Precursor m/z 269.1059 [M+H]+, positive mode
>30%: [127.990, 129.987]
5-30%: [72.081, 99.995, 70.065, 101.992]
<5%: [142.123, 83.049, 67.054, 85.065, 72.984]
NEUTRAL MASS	268.0979
FORMULA	C13H17ClN2O2
FRAGMENTS	127.990 C5H3ClNO+; 99.995 C4H3ClN+; 72.081 C4H10N+
GROUPS	amide; aryl chloride
SMILES	O=C(c1cc(Cl)c[nH]1)N(CC1CCOC1)C1CC1
INSTRUMENT	Bruker timsTOF Pro 2
COLLISION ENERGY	40 eV
CCS	159.5
